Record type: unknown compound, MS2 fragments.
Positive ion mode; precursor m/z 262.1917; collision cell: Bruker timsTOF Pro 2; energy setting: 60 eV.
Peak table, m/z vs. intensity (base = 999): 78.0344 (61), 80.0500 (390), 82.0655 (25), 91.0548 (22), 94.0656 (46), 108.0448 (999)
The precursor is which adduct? [M+H]+
What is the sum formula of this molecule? C15H23N3O
What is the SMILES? CN(C)C1CC(NC(=O)c2cccn2C)C12CCC2
